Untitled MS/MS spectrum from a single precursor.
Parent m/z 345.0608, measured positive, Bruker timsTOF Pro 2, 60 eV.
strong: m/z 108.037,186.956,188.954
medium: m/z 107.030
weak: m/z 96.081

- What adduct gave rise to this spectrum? [M+H]+
- Neutral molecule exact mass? 344.0536
- Formula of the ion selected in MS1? C14H19BrFN2O2+
- Assigned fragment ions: 186.956 C7H5BrF+; 108.037 C7H5F+; 107.030 C7H4F+
- Annotation, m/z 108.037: C7H5F+
- Which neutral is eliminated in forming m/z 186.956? C7H14N2O2
- Molecular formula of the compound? C14H18BrFN2O2
- Anyone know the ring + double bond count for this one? 6
- Contained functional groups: amide; alcohol; tertiary amine; benzene ring; piperidine; aryl fluoride; aryl bromide
- SMILES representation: NC(=O)CC1(O)CCCN(Cc2ccc(F)cc2Br)C1
- Identify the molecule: 2-{1-[(2-bromo-4-fluorophenyl)methyl]-3-hydroxypiperidin-3-yl}acetamide
